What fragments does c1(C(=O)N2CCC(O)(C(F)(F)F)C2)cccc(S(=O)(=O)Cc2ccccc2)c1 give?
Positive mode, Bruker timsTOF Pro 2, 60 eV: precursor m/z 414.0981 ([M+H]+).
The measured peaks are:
ProductMz = 65.039 76.031 91.055 104.026 125.006 153.000 182.043 259.082
relative abundance = 0.03 0.13 1.00 0.34 0.03 0.04 0.05 0.29
